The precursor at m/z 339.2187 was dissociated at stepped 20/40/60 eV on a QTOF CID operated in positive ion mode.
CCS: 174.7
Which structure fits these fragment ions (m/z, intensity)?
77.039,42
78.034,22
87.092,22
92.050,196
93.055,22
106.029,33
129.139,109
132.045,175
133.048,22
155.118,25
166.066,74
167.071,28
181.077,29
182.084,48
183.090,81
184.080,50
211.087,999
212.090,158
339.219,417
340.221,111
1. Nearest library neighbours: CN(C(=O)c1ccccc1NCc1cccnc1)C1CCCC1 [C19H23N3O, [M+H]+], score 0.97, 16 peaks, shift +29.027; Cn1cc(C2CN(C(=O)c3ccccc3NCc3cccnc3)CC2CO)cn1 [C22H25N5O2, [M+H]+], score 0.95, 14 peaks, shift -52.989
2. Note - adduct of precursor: [M+H]+
3. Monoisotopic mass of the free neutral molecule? 338.2107
4. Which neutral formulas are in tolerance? C20H26N4O (+2.3 ppm), C18H31N2O2P (-2.6 ppm), C20H34S2 (+3.6 ppm), C15H32FN2O3P (-6.0 ppm), C17H32F2O2S (+6.8 ppm); 24 CHNOPSFCl formulas within 10 ppm
5. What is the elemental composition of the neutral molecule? C20H26N4O
6. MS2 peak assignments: 211.087 C13H11N2O+; 182.084 C12H10N2+; 166.066 C12H8N+; 132.045 C8H6NO+; 129.139 C7H17N2+; 92.050 C6H6N+; 77.039 C6H5+
7. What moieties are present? amide; tertiary amine; aniline nitrogen; benzene ring; pyridine; piperazine
8. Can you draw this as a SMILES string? CC(C)N1CCN(C(=O)c2ccccc2NCc2cccnc2)CC1
